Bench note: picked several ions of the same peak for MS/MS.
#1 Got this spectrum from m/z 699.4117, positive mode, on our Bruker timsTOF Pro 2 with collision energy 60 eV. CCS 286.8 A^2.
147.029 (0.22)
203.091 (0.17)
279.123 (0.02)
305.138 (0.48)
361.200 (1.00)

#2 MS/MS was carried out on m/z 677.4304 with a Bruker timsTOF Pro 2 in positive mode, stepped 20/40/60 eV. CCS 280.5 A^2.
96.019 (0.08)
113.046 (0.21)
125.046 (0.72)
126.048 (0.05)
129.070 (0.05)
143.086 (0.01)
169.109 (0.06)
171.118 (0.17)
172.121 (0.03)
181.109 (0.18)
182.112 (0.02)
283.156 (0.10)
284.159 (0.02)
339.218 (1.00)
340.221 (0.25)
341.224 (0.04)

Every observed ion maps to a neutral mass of 338.2112 from 699.4117 as [2M+Na]+; 338.2116 from 677.4304 as [2M+H]+.
Question: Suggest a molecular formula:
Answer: C20H26N4O
Question: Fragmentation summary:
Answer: from the [2M+H]+ precursor, 339.218 C20H27N4O+; 283.156 C16H19N4O+; 181.109 C8H13N4O+; 171.118 C13H15+; 125.046 C4H5N4O+
Question: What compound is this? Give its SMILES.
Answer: C1(c2ccccc2)N(C(=O)c2ncn(C(C)(C)C)n2)CC12CCCC2
